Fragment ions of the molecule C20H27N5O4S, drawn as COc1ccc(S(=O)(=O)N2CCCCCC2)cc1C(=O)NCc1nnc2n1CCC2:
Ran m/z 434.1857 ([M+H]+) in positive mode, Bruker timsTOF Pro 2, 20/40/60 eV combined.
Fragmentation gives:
 Product m/z    intensity   annotation
      77.039            9        C6H5+
      79.054            4        C6H7+
      95.049            2
     120.021            4
     122.072           15      C6H8N3+
     123.045            7
     134.037            5
     135.045           35      C8H7O2+
     150.032            5
     151.040           34
     199.007           45     C8H7O4S+
     201.004            3
     220.134            2
     296.095           43  C14H18NO4S+
     298.094            4
     434.186          100 C20H28N5O4S+
